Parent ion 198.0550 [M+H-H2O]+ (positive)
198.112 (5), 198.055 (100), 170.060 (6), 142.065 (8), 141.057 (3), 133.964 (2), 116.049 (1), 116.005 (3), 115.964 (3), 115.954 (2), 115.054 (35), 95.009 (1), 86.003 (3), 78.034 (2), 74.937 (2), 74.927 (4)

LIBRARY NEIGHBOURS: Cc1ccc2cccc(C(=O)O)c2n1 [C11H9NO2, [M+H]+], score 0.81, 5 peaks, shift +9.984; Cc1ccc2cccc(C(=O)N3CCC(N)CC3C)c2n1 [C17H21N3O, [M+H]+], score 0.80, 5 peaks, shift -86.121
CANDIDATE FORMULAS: C12H9NO3 (+0.2 ppm), C10H11F2NS (+1.2 ppm), C7H10ClN5O (+4.2 ppm); 6 CHNOPSFCl formulas within 5 ppm
FORMULA: C12H9NO3
PRECURSOR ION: C12H8NO2+
GROUPS: carboxylic acid; benzene ring; pyridine
SMILES: O=C(O)c1ncccc1Oc1ccccc1
INSTRUMENT: Orbitrap ID-X
COLLISION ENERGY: NCE 20/60 merged
